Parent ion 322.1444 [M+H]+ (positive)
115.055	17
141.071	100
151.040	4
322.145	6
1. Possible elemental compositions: C20H19NO3 (+2.0 ppm), C15H20ClN5O (+4.6 ppm), C13H24FN3OS2 (+8.2 ppm); 38 CHNOPSFCl formulas within 10 ppm
2. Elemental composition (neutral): C20H19NO3
3. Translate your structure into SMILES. Oc1cc(OC)ccc1C(=O)N(C)Cc1ccc2ccccc2c1
4. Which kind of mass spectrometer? Bruker timsTOF Pro 2
5. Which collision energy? stepped 20/40/60 eV
6. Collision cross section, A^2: 179.5
